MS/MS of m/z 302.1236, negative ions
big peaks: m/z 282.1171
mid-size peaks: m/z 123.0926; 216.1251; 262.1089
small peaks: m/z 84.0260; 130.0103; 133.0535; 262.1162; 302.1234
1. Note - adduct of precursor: [M-H]-
2. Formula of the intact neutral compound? C12H16F3N5O
3. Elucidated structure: O=C(NC1CC1C(F)(F)F)c1cnnn1C1CCNCC1
4. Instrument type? Bruker timsTOF Pro 2
5. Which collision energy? 20 eV
6. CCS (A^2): 177.1
